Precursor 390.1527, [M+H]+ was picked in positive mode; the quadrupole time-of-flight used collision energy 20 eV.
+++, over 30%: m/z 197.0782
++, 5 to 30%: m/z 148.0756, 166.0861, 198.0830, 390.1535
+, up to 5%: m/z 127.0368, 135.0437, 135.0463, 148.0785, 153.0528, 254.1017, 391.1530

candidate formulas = C10H25Cl2N9O3 (-0.8 ppm), C21H21F2NO4 (+4.0 ppm), C16H28ClN5S2 (-5.2 ppm), C16H19F4N5O2 (-5.3 ppm), C21H19N5O3 (-8.6 ppm); 108 CHNOPSFCl formulas within 10 ppm
formula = C21H21F2NO4
fragments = 197.0782 C11H11F2O+; 166.0861 C9H12NO2+; 148.0756 C9H10NO+
groups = carboxylic acid; amide; benzene ring; aryl fluoride
smiles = CN(Cc1ccc(C(=O)O)cc1)C(=O)C1(c2ccc(F)cc2F)CCOCC1
